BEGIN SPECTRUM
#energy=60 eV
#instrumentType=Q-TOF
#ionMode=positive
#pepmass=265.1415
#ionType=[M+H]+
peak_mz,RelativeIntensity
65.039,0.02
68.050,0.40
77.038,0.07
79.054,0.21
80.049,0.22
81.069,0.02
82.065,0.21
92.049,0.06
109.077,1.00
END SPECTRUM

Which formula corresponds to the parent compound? C11H16N6O2. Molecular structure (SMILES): Cc1cc(C)n(Cc2nc(C(C)NC(N)=O)no2)n1.
